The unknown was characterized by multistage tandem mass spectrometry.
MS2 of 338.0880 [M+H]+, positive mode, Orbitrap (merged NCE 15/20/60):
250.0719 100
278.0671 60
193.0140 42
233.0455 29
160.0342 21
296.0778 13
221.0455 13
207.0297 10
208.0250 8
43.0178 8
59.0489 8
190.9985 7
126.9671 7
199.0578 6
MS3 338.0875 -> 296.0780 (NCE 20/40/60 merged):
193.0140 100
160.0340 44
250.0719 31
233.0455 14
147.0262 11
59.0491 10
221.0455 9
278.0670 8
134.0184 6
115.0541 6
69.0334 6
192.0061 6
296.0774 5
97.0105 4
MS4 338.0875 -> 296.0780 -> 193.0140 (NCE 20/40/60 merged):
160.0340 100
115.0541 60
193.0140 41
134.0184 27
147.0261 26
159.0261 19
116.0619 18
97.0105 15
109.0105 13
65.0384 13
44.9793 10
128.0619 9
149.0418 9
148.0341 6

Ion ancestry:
C16H20NO3S2+ -(C2H2O)-> C14H18NO2S2+ -(C4H9NO2)-> C10H9S2+
formula: C16H19NO3S2
smiles: CC(=O)OC(C)(C)C(=O)NCCc1ccc(-c2cccs2)s1
